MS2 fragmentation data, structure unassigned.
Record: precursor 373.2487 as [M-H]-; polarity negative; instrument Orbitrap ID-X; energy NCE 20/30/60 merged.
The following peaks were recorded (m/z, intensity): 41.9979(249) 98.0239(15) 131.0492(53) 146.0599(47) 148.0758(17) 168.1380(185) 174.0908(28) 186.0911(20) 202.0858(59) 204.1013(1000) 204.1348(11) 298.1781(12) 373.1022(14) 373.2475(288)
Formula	C22H34N2O3
Smiles	C(Cc1ccccc1)(NC(=O)C1CCC(C(C)C)CC1)C(=O)NC(C)CO
